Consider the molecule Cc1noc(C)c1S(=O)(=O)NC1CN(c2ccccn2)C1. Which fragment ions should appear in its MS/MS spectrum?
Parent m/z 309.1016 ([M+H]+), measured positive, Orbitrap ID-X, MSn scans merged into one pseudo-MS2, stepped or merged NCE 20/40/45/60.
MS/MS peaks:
309.1015:100 212.0489:23 196.0540:3 148.0867:3 134.0837:6 133.0758:12 121.0758:13 120.0680:4 119.0602:34 117.9955:2 107.0602:52 96.0442:24 94.0523:4 78.0337:11 51.0229:13
